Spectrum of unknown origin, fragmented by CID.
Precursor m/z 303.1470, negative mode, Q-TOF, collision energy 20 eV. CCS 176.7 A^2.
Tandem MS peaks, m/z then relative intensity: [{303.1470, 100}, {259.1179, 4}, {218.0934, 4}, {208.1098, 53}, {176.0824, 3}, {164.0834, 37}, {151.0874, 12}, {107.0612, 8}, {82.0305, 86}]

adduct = [M-H]-
formula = C15H20N4O3
smiles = C(=O)(c1n[nH]c2c1CC(C)OC2C)N(C)Cc1cc(C)on1
